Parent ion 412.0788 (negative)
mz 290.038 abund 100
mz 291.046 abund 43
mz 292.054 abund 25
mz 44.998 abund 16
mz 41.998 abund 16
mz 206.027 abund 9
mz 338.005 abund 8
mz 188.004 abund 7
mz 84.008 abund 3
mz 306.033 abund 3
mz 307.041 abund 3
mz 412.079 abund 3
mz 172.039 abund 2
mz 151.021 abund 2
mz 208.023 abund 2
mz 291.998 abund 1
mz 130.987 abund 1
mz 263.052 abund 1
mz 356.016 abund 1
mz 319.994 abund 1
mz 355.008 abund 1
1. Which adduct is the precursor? [M-H]-
2. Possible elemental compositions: C23H15F4NS (-0.1 ppm), C10H17F2N9O3S2 (-0.7 ppm), C20H19N3O3S2 (-1.7 ppm), C13H21Cl2N5O6 (-2.0 ppm), C16H22ClF2NO5S (-3.5 ppm); 109 CHNOPSFCl formulas within 5 ppm
3. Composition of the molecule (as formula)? C20H19N3O3S2
4. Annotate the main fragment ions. 338.005 C16H8N3O2S2-; 292.054 C16H10N3OS-; 290.038 C16H8N3OS-
5. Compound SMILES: CC(C)(C)S(=O)(=O)c1cc2c(Nc3ccc4scnc4c3)ccnc2cc1O
6. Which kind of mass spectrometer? Orbitrap ID-X
7. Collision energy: NCE 45%
